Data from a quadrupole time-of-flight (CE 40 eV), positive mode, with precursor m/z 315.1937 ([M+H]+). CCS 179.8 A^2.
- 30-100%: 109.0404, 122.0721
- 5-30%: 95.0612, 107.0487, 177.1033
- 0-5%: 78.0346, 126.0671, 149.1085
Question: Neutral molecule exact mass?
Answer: 314.1855
Question: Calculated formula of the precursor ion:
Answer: C16H23N6O+
Question: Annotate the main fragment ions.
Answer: 177.1033 C10H13N2O+; 149.1085 C9H13N2+; 126.0671 C5H8N3O+; 122.0721 C6H8N3+; 109.0404 C5H5N2O+; 78.0346 C5H4N+
Question: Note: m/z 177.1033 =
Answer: C10H13N2O+
Question: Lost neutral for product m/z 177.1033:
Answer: C6H10N4
Question: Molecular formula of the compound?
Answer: C16H22N6O
Question: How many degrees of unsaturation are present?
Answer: 9
Question: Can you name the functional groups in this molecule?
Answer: amide; pyrazole
Question: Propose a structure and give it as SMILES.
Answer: Cc1cc(C(=O)NC2(c3nnc[nH]3)CCC2)nn1C(C)C1CC1
